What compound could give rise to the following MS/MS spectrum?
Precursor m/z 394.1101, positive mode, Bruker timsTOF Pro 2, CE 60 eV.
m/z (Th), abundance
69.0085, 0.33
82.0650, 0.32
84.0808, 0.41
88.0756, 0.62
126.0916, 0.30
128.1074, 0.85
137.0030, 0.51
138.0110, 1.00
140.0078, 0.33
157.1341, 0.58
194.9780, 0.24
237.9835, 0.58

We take [M+H]+, so the intact neutral weighs 394.1101 - 1.0073 = 393.1028 Da.
We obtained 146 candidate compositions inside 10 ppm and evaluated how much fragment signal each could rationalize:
C17H20ClN5O2S +0.5 ppm, 100%
C16H20N5O3PS +1.0 ppm, 100%
C14H15N7O7 -1.2 ppm, 100%
Fragments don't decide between C17H20ClN5O2S and C14H15N7O7 here. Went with C17H20ClN5O2S (+0.5 ppm, RDBE 10).
Explained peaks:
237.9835 C9H5ClN3OS+, loss of C8H16N2O
157.1341 C8H17N2O+, loss of C9H4ClN3OS
128.1074 C7H14NO+, loss of C10H7ClN4OS
88.0756 C4H10NO+, loss of C13H11ClN4OS
84.0808 C5H10N+, loss of C12H11ClN4O2S; tetrahydropyridinium (piperidine type)
Here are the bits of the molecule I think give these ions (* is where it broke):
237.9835 *C(=O)Nc1nnc(-c2cccc(Cl)c2)s1
157.1341 *N1CCC2OCCN(C)C2C1
The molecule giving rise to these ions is CN1CCOC2CCN(C(=O)Nc3nnc(-c4cccc(Cl)c4)s3)CC21 (C17H20ClN5O2S).
